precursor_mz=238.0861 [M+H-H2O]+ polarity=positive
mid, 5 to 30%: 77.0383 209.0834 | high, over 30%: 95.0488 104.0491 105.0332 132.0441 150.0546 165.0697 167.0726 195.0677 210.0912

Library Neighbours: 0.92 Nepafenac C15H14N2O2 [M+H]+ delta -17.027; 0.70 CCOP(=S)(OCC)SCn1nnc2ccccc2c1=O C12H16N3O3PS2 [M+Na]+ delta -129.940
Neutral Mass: 255.0895
Candidate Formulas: C15H13NO3 (-0.6 ppm), C10H14ClN5O (+2.7 ppm), C9H14N5O2P (+3.4 ppm), C10H22ClNS2 (+4.6 ppm); 13 CHNOPSFCl formulas within 5 ppm
Formula: C15H13NO3
Fragments: 210.0912 C14H12NO+; 195.0677 C13H9NO+; 167.0726 C12H9N+; 165.0697 C13H9+; 150.0546 C8H8NO2+; 132.0441 C8H6NO+; 105.0332 C7H5O+; 104.0491 C7H6N+
Neutral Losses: CO (carbon monoxide) to 210.0912
Class: Benzophenones
Smiles: Nc1c(CC(=O)O)cccc1C(=O)c1ccccc1
Name: Amfenac
Instrument: Orbitrap ID-X
Collision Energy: NCE 60
